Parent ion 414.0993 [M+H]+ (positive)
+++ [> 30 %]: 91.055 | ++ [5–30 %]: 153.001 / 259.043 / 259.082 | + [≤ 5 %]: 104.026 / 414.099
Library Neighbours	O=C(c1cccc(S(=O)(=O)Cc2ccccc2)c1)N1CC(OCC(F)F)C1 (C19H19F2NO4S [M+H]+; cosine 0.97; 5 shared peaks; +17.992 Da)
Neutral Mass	413.0909
Candidate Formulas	C19H18F3NO4S (+2.8 ppm), C19H15F4NO5 (+8.2 ppm), C15H20ClF3N3O3P (+9.0 ppm), C17H20FN3O4S2 (+9.9 ppm); 217 CHNOPSFCl formulas within 10 ppm
Formula	C19H18F3NO4S
Groups	amide; sulfone; alcohol; benzene ring; pyrrolidine; trifluoromethyl
Smiles	O=C(c1cccc(S(=O)(=O)Cc2ccccc2)c1)N1CCC(O)(C(F)(F)F)C1
Name	1-(3-phenylmethanesulfonylbenzoyl)-3-(trifluoromethyl)pyrrolidin-3-ol
Instrument	Bruker timsTOF Pro 2
Collision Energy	40 eV
Ccs	189.3
